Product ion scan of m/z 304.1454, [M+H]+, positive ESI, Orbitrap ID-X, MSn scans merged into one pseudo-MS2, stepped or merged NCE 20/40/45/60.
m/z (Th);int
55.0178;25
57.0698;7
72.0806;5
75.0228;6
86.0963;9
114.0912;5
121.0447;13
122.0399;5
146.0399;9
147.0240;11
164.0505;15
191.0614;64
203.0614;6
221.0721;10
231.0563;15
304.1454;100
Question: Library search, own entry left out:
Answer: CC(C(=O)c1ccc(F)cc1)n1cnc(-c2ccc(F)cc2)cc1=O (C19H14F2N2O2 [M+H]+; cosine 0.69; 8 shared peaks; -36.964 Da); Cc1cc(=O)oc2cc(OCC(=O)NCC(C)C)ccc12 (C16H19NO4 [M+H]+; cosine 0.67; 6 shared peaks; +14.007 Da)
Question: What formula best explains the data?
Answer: C16H18FN3O2
Question: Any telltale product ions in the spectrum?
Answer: 57.0698 = butyl cation
Question: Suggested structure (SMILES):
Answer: CC(C)CNC(=O)Cn1cnc(-c2ccc(F)cc2)cc1=O
